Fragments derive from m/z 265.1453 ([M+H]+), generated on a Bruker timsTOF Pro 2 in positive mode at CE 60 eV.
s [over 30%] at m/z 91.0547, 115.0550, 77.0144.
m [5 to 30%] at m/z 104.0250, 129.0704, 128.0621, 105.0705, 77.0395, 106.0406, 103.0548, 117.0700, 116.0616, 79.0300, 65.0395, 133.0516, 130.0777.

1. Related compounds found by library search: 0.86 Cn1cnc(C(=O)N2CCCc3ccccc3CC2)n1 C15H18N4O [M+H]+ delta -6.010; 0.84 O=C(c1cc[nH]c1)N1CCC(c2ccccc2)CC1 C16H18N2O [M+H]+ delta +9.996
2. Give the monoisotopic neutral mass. 264.1375
3. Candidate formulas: C16H16N4 (+2.0 ppm), C8H20N6O2S (+4.5 ppm), C15H21ClN2 (-4.9 ppm); 13 CHNOPSFCl formulas within 10 ppm
4. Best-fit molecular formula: C16H16N4
5. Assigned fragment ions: 129.0704 C10H9+, 115.0550 C9H7+, 104.0250 C5H2N3+, 91.0547 C7H7+, 77.0144 C4HN2+
6. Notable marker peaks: 91.0547 = benzyl/tropylium; 77.0395 = phenyl
7. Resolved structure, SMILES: CC1(C)C(Nc2cnc(C#N)cn2)C1c1ccccc1
